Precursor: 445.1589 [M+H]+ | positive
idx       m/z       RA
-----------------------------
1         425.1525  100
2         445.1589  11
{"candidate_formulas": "C14H27F2N6O4PS (-0.9 ppm), C21H19F3N6O2 (-1.2 ppm), C31H21FO2 (-2.1 ppm); 128 CHNOPSFCl formulas within 5 ppm", "formula": "C21H19F3N6O2", "precursor_ion": "C21H20F3N6O2+", "fragments": "425.1525 C21H19F2N6O2+", "rdbe": "14", "smiles": "O=C(Cn1cnc2ncccc2c1=O)N1CC2CN(c3ccc(C(F)(F)F)cn3)CC2C1", "instrument": "Orbitrap ID-X", "collision_energy": "NCE 20"}
